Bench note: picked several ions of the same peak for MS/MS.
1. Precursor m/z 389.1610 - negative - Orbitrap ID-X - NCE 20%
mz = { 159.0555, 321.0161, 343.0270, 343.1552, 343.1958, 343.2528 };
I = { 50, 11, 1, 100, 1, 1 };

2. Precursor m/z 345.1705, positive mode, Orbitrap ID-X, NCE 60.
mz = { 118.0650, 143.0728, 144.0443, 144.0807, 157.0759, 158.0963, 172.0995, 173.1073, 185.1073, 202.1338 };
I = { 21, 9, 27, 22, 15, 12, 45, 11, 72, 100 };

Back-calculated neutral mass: 344.1628 from 389.1610 as [M+HCOO]-, 344.1632 from 345.1705 as [M+H]+.
Q: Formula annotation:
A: C21H20N4O
Q: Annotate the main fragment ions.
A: from the [M+HCOO]- precursor, 343.1552 C21H19N4O-; 159.0555 C9H7N2O-
Q: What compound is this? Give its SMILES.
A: Cn1nccc1-c1ccc(CCNC(=O)c2cc3ccccc3[nH]2)cc1
Q: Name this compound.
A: N-{2-[4-(1-methyl-1H-pyrazol-5-yl)phenyl]ethyl}-1H-indole-2-carboxamide
